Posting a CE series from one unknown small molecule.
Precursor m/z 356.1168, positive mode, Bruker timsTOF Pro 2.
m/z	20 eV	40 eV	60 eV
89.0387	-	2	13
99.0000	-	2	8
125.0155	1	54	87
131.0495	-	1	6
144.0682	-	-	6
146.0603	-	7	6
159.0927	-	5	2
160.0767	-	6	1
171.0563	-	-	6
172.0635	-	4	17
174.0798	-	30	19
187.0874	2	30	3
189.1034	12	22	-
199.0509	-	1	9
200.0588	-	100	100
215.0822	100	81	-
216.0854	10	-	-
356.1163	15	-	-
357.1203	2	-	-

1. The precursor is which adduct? [M+H]+
2. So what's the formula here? C19H18ClN3O2
3. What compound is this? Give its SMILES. COc1ccccc1-c1nn(C)cc1C(=O)NCc1ccc(Cl)cc1
